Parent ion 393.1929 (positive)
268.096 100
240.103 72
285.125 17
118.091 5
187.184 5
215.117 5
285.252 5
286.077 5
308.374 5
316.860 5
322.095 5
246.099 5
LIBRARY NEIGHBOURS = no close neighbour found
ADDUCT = [M+H]+
FORMULA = C22H24N4O3
GROUPS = amide; phenol; benzene ring; pyrrolidine; pyrazole
SMILES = c1ccc2ccc(C(=O)N3CCCC3C(=O)NC(C)c3cnn(C)c3)c(O)c2c1
INSTRUMENT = Bruker timsTOF Pro 2
COLLISION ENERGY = 20 eV
CCS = 249.9
